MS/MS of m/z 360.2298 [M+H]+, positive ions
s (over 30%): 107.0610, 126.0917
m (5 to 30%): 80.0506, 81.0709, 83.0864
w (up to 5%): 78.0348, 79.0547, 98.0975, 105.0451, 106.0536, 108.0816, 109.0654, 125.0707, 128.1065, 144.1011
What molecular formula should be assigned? C20H29N3O3
Which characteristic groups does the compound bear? amide, alcohol, pyridine
2D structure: O=C(CC1CCCC1)NC1CCC(C(=O)Nc2cnccc2CO)CC1
Best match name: 4-(2-cyclopentylacetamido)-N-[4-(hydroxymethyl)pyridin-3-yl]cyclohexane-1-carboxamide
Instrument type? Bruker timsTOF Pro 2
Which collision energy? 60 eV
